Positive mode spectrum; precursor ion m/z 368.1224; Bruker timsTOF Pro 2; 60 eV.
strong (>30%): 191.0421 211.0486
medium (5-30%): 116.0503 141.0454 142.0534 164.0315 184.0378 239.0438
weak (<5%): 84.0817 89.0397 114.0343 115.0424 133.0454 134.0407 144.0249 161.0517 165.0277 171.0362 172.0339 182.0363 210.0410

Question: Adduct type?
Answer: [M+H]+
Question: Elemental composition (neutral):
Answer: C17H16F3N3O3
Question: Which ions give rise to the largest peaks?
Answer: 239.0438 C11H6F3N2O+, 211.0486 C10H6F3N2+, 191.0421 C10H5F2N2+, 84.0817 C5H10N+
Question: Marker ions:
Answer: 84.0817 = tetrahydropyridinium (piperidine type)
Question: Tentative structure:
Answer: O=C(O)C1CCCCN1C(=O)c1cccc(-n2ccc(C(F)(F)F)n2)c1
Question: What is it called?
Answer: (2R)-1-{3-[3-(trifluoromethyl)-1H-pyrazol-1-yl]benzoyl}piperidine-2-carboxylic acid
